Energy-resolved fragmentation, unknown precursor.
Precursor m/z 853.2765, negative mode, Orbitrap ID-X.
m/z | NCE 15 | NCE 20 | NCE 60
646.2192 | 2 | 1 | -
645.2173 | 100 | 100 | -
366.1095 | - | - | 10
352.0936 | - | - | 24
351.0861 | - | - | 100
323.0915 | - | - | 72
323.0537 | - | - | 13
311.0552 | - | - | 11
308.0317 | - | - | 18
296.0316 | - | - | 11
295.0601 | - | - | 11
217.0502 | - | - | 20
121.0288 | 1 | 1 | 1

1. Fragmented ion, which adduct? [M+HCOO]-
2. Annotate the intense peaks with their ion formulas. 645.2173 C32H37O14-; 366.1095 C21H18O6-
3. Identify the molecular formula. C38H48O19
4. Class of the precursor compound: Flavonoid glycosides
5. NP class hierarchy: Shikimates and Phenylpropanoids / Flavonoids / Flavonols
6. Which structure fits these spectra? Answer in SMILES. C1(O)C(Oc2cc(O)c3c(=O)c(OC4OC(C)C(O)C(O)C4OC4OCC(O)C(O)C4O)c(-c4ccc(OC)cc4)oc3c2CC=C(C)C)OC(CO)C(O)C1O
7. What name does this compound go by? Epimedin B
8. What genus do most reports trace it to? Epimedium
